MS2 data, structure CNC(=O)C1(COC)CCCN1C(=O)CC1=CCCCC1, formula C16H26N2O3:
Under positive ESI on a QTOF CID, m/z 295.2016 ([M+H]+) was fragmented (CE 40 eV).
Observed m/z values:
82.0659 / 137 C5H8N+; 84.0815 / 24 C5H10N+; 85.0654 / 23 C5H9O+; 95.0859 / 203 C7H11+; 100.0760 / 35 C5H10NO+; 110.0605 / 21 C6H8NO+; 114.0918 / 999 C6H12NO+; 123.0809 / 20 C8H11O+; 220.1334 / 25 C13H18NO2+; 263.1760 / 21 C15H23N2O2+
Collision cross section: 169.6
